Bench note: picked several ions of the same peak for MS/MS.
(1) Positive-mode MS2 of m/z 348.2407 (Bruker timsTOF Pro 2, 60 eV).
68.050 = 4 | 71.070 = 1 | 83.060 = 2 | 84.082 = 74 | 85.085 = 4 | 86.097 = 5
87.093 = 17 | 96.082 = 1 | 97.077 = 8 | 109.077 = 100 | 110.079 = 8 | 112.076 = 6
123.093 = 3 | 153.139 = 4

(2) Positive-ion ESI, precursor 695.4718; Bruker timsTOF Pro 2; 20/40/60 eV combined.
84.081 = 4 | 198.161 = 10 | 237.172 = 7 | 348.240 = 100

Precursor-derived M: 347.2334 from 348.2407 as [M+H]+; 347.2323 from 695.4718 as [2M+H]+.
{"formula": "C18H29N5O2", "fragments": "from the [M+H]+ precursor, 112.076 C6H10NO+; 109.077 C6H9N2+; 97.077 C5H9N2+; 87.093 C4H11N2+; 84.082 C5H10N+", "smiles": "Cc1n[nH]c(C)c1CCC(=O)N1CCN(C2CCCCNC2=O)CC1"}
